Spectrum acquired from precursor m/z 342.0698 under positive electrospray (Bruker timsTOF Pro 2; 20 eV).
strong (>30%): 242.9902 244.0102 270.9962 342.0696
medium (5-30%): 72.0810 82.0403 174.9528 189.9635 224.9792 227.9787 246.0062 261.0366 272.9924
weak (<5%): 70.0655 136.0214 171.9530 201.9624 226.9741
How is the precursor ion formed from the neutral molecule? [M+H]+. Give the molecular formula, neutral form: C12H15N5O3S2. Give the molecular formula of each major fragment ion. 270.9962 C8H7N4O3S2+; 244.0102 C9H10NO3S2+; 242.9902 C8H7N2O3S2+; 224.9792 C8H5N2O2S2+; 72.0810 C4H10N+. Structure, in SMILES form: O=C(NCc1c[nH]nn1)c1sccc1S(=O)(=O)N1CCCC1.
